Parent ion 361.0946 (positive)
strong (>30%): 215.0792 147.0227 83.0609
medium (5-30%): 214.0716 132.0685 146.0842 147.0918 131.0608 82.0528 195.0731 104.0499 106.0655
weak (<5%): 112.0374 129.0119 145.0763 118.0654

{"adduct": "[M+H]+", "neutral_mass": "360.0868", "candidate_formulas": "C14H15F3N4O2S (+1.5 ppm), C10H22FN4O3PS2 (+5.1 ppm), C14H21ClN4OS2 (+7.8 ppm), C19H15ClF2N2O (+9.0 ppm), C12H23F2N2O2PS2 (-9.3 ppm); 128 CHNOPSFCl formulas within 10 ppm", "formula": "C14H15F3N4O2S", "rdbe": "8", "smiles": "Cn1cc(S(=O)(=O)N2CCN(CC(F)(F)F)c3ccccc32)cn1", "instrument": "Bruker timsTOF Pro 2", "collision_energy": "40 eV", "ccs": "168.8"}
